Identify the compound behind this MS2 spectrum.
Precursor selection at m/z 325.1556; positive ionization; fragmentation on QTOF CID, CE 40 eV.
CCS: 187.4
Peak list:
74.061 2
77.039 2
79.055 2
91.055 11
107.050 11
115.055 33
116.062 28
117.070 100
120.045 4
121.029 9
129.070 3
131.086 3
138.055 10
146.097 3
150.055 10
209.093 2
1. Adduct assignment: [M+H]+
2. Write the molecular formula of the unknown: C19H20N2O3
3. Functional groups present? amide; benzene ring
4. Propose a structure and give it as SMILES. CN(C(=O)COc1ccc(C(N)=O)cc1)C1Cc2ccccc2C1
5. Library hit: 4-{[(2,3-dihydro-1H-inden-2-yl)(methyl)carbamoyl]methoxy}benzamide
